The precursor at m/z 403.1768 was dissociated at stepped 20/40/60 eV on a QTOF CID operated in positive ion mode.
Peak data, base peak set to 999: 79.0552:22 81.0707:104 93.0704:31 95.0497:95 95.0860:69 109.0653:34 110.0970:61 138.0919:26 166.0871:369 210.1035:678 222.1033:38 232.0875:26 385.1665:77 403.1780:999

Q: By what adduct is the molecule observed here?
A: [M+H]+
Q: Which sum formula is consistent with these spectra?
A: C23H22N4O3
Q: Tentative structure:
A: O=C(CN1C(=O)C2CCCCC2C1=O)Nc1ccccc1-c1nc2ccccc2[nH]1
Q: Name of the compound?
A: N-[2-(1H-1,3-benzodiazol-2-yl)phenyl]-2-(1,3-dioxo-octahydro-1H-isoindol-2-yl)acetamide
